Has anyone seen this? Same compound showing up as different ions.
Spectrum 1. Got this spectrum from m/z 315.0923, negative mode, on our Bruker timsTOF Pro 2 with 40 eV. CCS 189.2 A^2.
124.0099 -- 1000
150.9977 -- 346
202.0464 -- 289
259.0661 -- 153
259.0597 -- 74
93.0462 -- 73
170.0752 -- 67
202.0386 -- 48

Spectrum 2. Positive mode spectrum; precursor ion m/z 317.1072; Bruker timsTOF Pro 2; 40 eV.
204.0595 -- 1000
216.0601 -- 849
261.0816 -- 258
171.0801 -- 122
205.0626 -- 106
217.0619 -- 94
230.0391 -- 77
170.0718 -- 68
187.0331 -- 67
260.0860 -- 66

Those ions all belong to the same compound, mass 316.0996 from 315.0923 as [M-H]-; 316.0999 from 317.1072 as [M+H]+.
formula: C15H16N4O2S
fragments: from the [M+H]+ precursor, 261.0816 C12H13N4OS+, 230.0391 C11H8N3OS+, 216.0601 C11H10N3S+, 204.0595 C10H10N3S+, 187.0331 C10H7N2S+
smiles: CCC(=O)NCC(=O)Nc1ccnc(Sc2ccccn2)c1
